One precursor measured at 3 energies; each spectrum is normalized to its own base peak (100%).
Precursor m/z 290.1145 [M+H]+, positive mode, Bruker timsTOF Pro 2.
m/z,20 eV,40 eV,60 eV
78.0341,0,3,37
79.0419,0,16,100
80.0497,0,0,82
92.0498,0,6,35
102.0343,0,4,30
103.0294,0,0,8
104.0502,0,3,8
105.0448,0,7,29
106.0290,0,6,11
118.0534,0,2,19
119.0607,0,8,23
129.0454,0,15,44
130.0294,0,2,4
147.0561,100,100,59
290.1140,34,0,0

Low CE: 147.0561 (C8H7N2O+) most intense. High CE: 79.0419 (C5H5N+) most intense.
Exercise: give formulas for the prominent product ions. 147.0561 C8H7N2O+, 129.0454 C8H5N2+, 119.0607 C7H7N2+, 118.0534 C7H6N2+, 106.0290 C6H4NO+, 80.0497 C5H6N+, 79.0419 C5H5N+, 78.0341 C5H4N+
Q: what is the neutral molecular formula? C14H15N3O4
SMILES: CC(C)C(NC(=O)c1cc(-c2cccnc2)on1)C(=O)O
